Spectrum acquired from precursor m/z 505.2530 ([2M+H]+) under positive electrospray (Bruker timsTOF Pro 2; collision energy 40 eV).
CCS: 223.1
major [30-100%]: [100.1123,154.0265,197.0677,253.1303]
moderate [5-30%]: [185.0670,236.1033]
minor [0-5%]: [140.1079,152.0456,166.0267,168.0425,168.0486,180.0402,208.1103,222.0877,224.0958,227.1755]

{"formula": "C11H16N4O3", "precursor_ion": "C22H33N8O6+", "fragments": "253.1303 C11H17N4O3+; 197.0677 C7H9N4O3+; 185.0670 C6H9N4O3+; 154.0265 C5H4N3O3+; 100.1123 C6H14N+", "name": "5-amino-N-(2,2-dimethylcyclopropyl)-N-methyl-2,6-dioxo-1,2,3,6-tetrahydropyrimidine-4-carboxamide", "smiles": "CN(C(=O)c1[nH]c(=O)[nH]c(=O)c1N)C1CC1(C)C"}
